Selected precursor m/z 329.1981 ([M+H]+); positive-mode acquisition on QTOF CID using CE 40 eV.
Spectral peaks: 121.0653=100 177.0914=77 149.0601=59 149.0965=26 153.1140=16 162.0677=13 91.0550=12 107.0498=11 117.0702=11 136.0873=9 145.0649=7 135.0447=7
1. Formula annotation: C18H24N4O2
2. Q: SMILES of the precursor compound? c1c(OC)ccc2c1C(NCc1ccnc(N(C)C)n1)CCCO2
